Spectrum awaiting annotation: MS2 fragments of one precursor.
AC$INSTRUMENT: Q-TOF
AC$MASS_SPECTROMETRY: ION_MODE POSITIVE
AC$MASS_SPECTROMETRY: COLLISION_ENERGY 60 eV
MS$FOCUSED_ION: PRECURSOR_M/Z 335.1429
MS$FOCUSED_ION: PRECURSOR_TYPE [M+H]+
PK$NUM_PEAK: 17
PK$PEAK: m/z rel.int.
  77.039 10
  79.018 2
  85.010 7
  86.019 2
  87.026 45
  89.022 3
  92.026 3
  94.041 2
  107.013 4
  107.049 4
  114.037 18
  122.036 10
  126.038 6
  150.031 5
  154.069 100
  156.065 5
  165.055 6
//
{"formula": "C17H22N2O3S", "smiles": "COc1ccc(OC)c(C(=O)NC(C)(C)c2nc(C)c(C)s2)c1"}
